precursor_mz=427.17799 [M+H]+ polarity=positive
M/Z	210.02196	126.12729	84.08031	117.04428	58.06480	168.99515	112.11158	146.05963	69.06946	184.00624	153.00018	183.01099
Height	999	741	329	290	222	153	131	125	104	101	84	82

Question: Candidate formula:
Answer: C22H26N4O3S
Question: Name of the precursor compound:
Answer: N-[2-(4-METHYLPIPERIDIN-1-YL)ETHYL]-2-(3-PHENYL-1,2,4-OXADIAZOL-5-YL)BENZENE-1-SULFONAMIDE
Question: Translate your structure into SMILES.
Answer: CC1CCN(CCNS(=O)(=O)c2ccccc2-c2nc(-c3ccccc3)no2)CC1
Question: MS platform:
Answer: Orbitrap ID-X
Question: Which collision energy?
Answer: NCE 60
